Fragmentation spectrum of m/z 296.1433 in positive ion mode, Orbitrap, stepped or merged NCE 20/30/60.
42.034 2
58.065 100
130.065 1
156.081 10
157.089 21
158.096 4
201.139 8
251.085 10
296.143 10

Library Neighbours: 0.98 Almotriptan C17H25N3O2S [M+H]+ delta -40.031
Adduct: [M+H]+
Neutral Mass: 295.1354
Candidate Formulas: C14H21N3O2S (+2.0 ppm), C9H16F3N7O (-2.8 ppm), C12H23FNO4P (+3.9 ppm); 13 CHNOPSFCl formulas within 5 ppm
Formula: C14H21N3O2S
Fragments: 251.085 C12H15N2O2S+; 157.089 C11H11N+; 58.065 C3H8N+
Diagnostic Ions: 58.065 = dimethyliminium
Class: Tryptamines and derivatives
Groups: tertiary amine; sulfonamide; benzene ring; indole
Smiles: CNS(=O)(=O)Cc1ccc2[nH]cc(CCN(C)C)c2c1
Name: sumatriptan
